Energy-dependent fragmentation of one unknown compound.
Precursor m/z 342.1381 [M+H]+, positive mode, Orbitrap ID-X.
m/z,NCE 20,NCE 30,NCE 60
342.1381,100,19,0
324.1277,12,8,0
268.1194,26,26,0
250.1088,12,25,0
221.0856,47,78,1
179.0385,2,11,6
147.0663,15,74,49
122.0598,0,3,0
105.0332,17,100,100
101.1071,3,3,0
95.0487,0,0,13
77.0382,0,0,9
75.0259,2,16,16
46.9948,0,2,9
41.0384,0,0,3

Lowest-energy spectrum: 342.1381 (C17H20N5OS+) on top. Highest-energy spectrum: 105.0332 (C7H5O+) on top.
{"fragments": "324.1277 C17H18N5S+; 268.1194 C14H14N5O+; 250.1088 C14H12N5+; 221.0856 C10H13N4S+; 179.0385 C7H7N4S+; 147.0663 C7H7N4+; 105.0332 C7H5O+; 75.0259 C3H7S+", "formula": "C17H19N5OS", "smiles": "CC(C)Sc1ccc2nnc(CCNC(=O)c3ccccc3)n2n1"}
